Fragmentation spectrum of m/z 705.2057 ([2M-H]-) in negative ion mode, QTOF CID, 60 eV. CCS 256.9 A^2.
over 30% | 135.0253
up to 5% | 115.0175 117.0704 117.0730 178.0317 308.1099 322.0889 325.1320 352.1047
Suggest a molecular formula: C20H16FNO4. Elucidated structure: O=C(O)C1CN(C(=O)c2cc3cccc(F)c3o2)CC1c1ccccc1. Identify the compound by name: (3S,4R)-1-(7-fluoro-1-benzofuran-2-carbonyl)-4-phenylpyrrolidine-3-carboxylic acid.
